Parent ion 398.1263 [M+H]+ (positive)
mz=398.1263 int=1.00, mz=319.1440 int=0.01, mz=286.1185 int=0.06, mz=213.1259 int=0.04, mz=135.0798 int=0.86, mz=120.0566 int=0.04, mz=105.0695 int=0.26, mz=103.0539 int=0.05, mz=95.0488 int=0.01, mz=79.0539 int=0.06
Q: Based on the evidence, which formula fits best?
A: C21H20ClN3O3
Q: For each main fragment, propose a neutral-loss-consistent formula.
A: 135.0798 C9H11O+; 105.0695 C8H9+; 79.0539 C6H7+
Q: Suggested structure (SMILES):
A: COc1ccc(CCN2CC3=C(C2=O)C(c2ccccc2Cl)NC(=O)N3)cc1
Q: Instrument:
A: Orbitrap ID-X
Q: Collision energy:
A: stepped or merged NCE 20/30/60
